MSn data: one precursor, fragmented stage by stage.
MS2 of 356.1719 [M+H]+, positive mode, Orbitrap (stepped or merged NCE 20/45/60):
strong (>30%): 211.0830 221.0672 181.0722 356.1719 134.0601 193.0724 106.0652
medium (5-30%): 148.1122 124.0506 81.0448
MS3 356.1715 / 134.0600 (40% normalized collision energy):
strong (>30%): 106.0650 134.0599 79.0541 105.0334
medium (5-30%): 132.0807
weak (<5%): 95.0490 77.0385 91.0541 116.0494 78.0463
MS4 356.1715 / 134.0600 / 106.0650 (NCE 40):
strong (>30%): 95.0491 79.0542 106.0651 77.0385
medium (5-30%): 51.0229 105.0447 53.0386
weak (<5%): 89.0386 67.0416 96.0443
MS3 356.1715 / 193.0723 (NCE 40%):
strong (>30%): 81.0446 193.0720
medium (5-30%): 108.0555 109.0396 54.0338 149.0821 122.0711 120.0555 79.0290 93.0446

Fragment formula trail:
C18H22N5O3+, minus C10H14N4O2 gives C8H8NO+, minus CO gives C7H8N+
C18H22N5O3+, minus C10H13NO gives C8H9N4O2+
Q: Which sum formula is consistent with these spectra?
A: C18H21N5O3
Q: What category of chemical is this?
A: Purines and purine derivatives
Q: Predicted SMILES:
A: CC(C)c1ccc(NC(=O)Cn2cnc3c2c(=O)n(C)c(=O)n3C)cc1
